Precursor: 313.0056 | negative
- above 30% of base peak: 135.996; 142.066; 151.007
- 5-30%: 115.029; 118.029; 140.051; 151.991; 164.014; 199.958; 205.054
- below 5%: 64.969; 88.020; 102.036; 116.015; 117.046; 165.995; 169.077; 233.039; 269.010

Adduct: [M-H]-
Neutral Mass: 314.0128
Candidate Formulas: C12H11ClN2O4S (+0.2 ppm), C15H8Cl2N4 (+0.9 ppm), C8H9F2N2O7P (+4.2 ppm), C11H14ClF2O2PS (+6.4 ppm); 93 CHNOPSFCl formulas within 10 ppm
Formula: C12H11ClN2O4S
Fragments: 233.039 C11H9N2O2S-, 199.958 C7H3ClNO2S-, 165.995 C7H4NO2S-, 135.996 C7H3ClN-, 102.036 C7H4N-
Smiles: N#Cc1ccc(S(=O)(=O)N2CCC(C(=O)O)C2)c(Cl)c1
Instrument: Bruker timsTOF Pro 2
Collision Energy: 40 eV
Ccs: 163.8
